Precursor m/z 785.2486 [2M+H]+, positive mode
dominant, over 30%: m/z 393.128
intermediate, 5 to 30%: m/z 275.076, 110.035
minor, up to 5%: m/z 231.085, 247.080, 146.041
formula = C17H15F3N6O2
rdbe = 12
smiles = c1(-c2ccccc2)noc(C2(C(F)(F)F)CCN(C(=O)c3ncn(C)n3)C2)n1
instrument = Bruker timsTOF Pro 2
collision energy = stepped 20/40/60 eV
ccs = 267.5
